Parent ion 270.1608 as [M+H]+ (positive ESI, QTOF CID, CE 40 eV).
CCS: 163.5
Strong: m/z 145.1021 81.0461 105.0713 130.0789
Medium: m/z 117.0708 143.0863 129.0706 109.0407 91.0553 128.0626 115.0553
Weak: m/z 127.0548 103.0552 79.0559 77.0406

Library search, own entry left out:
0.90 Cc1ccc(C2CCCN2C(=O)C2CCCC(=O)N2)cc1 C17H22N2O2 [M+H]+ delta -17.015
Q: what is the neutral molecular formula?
C16H19N3O
What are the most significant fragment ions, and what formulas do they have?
145.1021 C11H13+; 130.0789 C10H10+; 117.0708 C9H9+; 105.0713 C8H9+; 81.0461 C4H5N2+
Informative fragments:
91.0553 = benzyl/tropylium
Key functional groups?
amide, benzene ring, pyrazole
Give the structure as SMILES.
Cc1cccc(CC2CN(C(=O)Cc3ccn[nH]3)C2)c1
